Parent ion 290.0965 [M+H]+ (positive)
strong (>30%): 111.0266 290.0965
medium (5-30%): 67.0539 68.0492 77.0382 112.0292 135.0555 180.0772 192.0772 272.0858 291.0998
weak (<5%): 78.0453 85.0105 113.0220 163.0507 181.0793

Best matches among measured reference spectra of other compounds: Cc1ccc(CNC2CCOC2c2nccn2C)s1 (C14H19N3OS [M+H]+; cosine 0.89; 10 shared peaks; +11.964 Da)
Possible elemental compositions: C14H15N3O2S (+2.5 ppm), C11H13F2N3O4 (+6.3 ppm), C9H21FNO4PS (-7.2 ppm); 38 CHNOPSFCl formulas within 10 ppm
Provide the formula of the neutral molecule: C14H15N3O2S
What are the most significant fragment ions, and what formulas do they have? 180.0772 C8H10N3O2+, 135.0555 C7H7N2O+, 111.0266 C6H7S+
Deduced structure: O=C(NCCc1ccsc1)c1cc(=O)[nH]c(C2CC2)n1
Instrument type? Bruker timsTOF Pro 2
Which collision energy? stepped 20/40/60 eV
CCS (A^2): 169.3
